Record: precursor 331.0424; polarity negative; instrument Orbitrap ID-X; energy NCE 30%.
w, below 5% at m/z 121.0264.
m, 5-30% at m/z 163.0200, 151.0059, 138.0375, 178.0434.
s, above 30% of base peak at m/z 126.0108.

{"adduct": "[M-H]-", "formula": "C15H13ClN4OS", "smiles": "Cn1c(=NNC(=O)Nc2ccc(Cl)cc2)sc2ccccc21"}
